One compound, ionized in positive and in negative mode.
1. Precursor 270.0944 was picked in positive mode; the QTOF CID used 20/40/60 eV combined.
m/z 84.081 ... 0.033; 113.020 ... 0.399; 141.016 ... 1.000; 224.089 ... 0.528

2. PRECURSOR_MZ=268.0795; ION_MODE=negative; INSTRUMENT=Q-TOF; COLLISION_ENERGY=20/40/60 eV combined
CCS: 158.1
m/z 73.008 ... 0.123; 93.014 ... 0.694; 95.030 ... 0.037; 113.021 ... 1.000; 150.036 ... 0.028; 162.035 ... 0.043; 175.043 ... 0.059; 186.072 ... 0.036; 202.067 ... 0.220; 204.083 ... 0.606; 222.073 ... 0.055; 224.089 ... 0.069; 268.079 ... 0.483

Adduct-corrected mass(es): 269.0871 from 270.0944 as [M+H]+; 269.0868 from 268.0795 as [M-H]-.
formula	C13H13F2NO3
fragments	from the [M-H]- precursor, 204.083 C12H11FNO-, 202.067 C12H9FNO-, 113.021 C6H3F2-, 93.014 C6H2F-, 73.008 C6H-
name	(2R)-1-(2,5-difluorobenzoyl)piperidine-2-carboxylic acid
smiles	O=C(O)C1CCCCN1C(=O)c1cc(F)ccc1F
